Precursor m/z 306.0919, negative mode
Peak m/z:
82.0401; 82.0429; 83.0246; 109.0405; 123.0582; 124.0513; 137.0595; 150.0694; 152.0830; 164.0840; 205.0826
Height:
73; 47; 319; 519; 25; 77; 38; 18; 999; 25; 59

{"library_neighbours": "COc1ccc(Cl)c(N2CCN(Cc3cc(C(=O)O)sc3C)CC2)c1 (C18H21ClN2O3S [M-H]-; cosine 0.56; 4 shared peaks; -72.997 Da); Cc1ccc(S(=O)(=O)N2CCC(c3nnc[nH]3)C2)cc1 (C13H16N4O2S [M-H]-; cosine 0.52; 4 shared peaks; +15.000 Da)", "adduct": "[M-H]-", "formula": "C14H17N3O3S", "smiles": "Cc1nc(C2CCN(Cc3cc(C(=O)O)sc3C)C2)no1", "name": "5-methyl-4-{[3-(5-methyl-1,2,4-oxadiazol-3-yl)pyrrolidin-1-yl]methyl}thiophene-2-carboxylic acid", "instrument": "Bruker timsTOF Pro 2", "collision_energy": "40 eV", "ccs": "170.7"}
